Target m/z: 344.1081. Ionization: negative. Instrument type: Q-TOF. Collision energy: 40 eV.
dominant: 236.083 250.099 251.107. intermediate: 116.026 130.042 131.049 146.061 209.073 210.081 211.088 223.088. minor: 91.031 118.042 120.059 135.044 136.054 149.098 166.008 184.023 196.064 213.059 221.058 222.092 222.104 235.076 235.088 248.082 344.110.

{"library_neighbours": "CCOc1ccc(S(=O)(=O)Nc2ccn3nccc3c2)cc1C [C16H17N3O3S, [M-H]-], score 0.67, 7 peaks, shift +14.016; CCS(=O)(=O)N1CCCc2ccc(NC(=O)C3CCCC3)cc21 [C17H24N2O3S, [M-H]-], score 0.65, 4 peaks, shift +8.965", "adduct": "[M-H]-", "neutral_mass": "345.1147", "formula": "C17H19N3O3S", "precursor_ion": "C17H18N3O3S-", "fragments": "213.059 C10H13O3S-, 131.049 C9H7O-, 130.042 C7H4N3-", "smiles": "CCOc1cc(C)c(S(=O)(=O)Nc2ccc3cn[nH]c3c2)cc1C"}
